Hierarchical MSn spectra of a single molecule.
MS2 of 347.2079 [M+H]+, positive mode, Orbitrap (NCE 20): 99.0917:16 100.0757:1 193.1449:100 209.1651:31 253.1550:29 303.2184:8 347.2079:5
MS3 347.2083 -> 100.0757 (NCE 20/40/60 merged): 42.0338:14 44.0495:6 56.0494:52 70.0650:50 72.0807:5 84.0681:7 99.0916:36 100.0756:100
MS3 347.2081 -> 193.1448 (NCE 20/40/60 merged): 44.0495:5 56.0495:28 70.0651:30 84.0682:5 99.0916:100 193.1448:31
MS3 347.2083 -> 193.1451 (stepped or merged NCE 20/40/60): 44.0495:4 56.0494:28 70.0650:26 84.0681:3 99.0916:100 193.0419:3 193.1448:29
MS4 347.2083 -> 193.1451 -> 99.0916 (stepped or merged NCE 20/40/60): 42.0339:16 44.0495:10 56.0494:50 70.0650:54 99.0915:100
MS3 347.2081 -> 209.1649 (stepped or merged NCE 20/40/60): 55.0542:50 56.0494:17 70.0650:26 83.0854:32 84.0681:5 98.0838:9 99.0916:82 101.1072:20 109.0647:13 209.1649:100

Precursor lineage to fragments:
C18H27N4O3+ -(C13H17N3O2)-> C5H10NO+
C18H27N4O3+ -(C8H10O3)-> C10H17N4+ -(C5H6N2)-> C5H11N2+
C18H27N4O3+ -(C6H6N2O2)-> C12H21N2O+
Question: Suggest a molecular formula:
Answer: C18H26N4O3
Question: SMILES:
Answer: O=C(O)C(C(=O)N1CCN(CCc2cnccn2)CC1)C1CCCC1
